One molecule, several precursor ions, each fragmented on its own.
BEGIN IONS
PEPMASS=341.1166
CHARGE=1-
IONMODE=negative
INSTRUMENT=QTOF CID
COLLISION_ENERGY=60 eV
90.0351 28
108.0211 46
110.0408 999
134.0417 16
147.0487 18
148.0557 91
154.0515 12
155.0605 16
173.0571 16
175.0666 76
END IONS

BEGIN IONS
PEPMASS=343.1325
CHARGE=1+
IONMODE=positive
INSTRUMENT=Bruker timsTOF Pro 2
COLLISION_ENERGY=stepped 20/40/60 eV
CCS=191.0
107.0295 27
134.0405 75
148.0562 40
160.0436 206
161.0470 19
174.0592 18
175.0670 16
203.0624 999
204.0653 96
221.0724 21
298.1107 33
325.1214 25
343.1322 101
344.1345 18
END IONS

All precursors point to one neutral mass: 342.1239 from 341.1166 as [M-H]-; 342.1252 from 343.1325 as [M+H]+.
formula: C16H15FN6O2
fragments: from the [M+H]+ precursor, 298.1107 C15H13FN5O+, 203.0624 C11H8FN2O+, 160.0436 C9H5FN2+
smiles: Cc1cc(C(=O)Nc2cnn(CC(N)=O)c2)nn1-c1ccc(F)cc1
name: N-[1-(carbamoylmethyl)-1H-pyrazol-4-yl]-1-(4-fluorophenyl)-5-methyl-1H-pyrazole-3-carboxamide
